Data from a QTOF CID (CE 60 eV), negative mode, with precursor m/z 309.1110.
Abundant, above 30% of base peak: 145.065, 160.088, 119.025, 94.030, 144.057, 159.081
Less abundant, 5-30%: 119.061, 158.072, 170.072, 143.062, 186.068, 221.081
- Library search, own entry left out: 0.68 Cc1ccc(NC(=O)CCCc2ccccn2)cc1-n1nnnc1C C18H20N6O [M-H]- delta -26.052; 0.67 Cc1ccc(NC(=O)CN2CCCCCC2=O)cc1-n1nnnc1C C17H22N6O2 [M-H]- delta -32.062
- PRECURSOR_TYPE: [M-H]-
- Which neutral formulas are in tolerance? C15H14N6O2 (+1.5 ppm), C12H15FN6O3 (-2.2 ppm), C20H16F2O (+4.4 ppm), C10H14F4N6O (+5.7 ppm), C14H18N2O6 (+5.8 ppm); 46 CHNOPSFCl formulas within 10 ppm
- Assigned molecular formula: C15H14N6O2
- Determine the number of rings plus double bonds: 12
- Connectivity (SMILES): Cc1ccc(NC(=O)c2cccnc2O)cc1-n1nnnc1C
